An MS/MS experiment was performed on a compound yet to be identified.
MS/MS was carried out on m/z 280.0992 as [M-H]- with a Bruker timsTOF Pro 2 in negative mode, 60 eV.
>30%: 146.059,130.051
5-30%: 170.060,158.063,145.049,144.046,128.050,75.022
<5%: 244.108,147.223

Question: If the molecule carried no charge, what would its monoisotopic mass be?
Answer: 281.1063
Question: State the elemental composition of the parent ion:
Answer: C14H15FNO4-
Question: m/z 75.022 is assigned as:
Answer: C6H3-
Question: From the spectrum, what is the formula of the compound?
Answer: C14H16FNO4
Question: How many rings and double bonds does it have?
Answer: 7
Question: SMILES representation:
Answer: O=C(O)C1CN(C(=O)CCc2ccccc2F)CCO1
